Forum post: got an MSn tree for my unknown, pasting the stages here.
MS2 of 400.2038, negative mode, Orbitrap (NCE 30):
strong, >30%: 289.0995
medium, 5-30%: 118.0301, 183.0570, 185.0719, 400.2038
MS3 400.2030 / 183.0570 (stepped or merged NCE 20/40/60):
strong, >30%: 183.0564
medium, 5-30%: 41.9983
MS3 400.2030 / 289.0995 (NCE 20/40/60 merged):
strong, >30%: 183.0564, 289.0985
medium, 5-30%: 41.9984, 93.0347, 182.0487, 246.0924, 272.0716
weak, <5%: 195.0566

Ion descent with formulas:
C25H26N3O2-, minus C14H19NO gives C11H7N2O-
C25H26N3O2-, minus C7H13N gives C18H13N2O2-
Which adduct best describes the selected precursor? [M-H]-
State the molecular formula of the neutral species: C25H27N3O2
Annotation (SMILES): Cc1nc2ccccc2cc1C(=O)NC1CC2(CCN(C)CC2)Oc2ccccc21
